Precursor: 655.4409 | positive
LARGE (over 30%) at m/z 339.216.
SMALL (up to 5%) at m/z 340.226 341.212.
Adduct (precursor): [2M+Na]+. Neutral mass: 316.2263. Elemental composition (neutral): C18H28N4O. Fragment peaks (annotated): 339.216 C18H28N4NaO+. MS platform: Bruker timsTOF Pro 2. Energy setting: 20 eV. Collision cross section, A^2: 275.7.
